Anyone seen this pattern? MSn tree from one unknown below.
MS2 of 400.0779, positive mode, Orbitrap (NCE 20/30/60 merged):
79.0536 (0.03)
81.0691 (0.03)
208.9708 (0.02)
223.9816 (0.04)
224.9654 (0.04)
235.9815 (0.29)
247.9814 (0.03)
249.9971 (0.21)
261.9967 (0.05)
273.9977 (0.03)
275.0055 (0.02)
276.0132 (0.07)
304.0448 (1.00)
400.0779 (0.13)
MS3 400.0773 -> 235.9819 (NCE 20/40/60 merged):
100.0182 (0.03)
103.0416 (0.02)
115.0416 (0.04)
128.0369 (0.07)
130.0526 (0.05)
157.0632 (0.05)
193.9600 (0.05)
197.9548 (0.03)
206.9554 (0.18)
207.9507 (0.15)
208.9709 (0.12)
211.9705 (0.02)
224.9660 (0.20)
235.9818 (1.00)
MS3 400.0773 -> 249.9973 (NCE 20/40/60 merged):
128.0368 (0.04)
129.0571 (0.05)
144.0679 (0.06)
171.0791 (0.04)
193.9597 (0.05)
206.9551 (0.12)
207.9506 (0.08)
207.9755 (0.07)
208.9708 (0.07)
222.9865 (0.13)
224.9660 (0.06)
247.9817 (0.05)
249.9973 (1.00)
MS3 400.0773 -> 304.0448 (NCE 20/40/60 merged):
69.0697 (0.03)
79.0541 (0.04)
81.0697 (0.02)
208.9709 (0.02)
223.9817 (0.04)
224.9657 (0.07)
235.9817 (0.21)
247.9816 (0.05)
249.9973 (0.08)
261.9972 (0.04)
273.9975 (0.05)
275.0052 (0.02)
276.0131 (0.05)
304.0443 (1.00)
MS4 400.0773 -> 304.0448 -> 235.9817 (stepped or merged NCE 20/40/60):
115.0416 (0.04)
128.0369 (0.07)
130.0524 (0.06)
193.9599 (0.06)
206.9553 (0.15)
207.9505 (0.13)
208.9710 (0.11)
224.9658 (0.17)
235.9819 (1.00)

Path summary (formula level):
C18H19BrN5O+ -(C9H12N2O)-> C9H7BrN3+
C18H19BrN5O+ -(C8H10N2O)-> C10H9BrN3+
C18H19BrN5O+ -(C4H4N2O)-> C14H15BrN3+ -(C5H8)-> C9H7BrN3+
- What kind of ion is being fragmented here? [M+H]+
- Which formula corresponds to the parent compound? C18H18BrN5O
- What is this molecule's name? 6-bromo-2-{4-[(pyrazin-2-yloxy)methyl]piperidin-1-yl}quinazoline
- Structure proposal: Brc1ccc2nc(N3CCC(COc4cnccn4)CC3)ncc2c1
